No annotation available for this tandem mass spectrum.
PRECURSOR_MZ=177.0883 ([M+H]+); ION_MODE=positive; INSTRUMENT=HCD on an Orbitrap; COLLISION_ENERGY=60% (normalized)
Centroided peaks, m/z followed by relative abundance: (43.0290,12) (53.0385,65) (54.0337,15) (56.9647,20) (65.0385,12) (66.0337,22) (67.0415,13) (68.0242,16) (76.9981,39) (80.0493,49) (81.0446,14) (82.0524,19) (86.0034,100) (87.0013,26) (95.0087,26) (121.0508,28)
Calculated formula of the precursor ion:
C7H9N6+
Note: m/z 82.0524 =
C4H6N2+
Formula:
C7H8N6
Q: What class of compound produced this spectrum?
Organoheterocyclic compounds > Azoles > Tetrazoles
2D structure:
C1Cc2[nH]nc(-c3nn[nH]n3)c2C1
